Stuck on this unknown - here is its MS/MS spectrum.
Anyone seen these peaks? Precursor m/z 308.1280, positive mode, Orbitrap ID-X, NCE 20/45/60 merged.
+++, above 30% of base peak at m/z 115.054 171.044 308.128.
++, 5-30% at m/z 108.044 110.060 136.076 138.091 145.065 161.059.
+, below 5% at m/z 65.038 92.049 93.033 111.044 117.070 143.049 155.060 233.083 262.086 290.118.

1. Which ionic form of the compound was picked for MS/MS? [M+H]+
2. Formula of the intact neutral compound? C19H17NO3
3. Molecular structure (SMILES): CCOc1ccc(NC(=O)c2cc3ccccc3cc2O)cc1
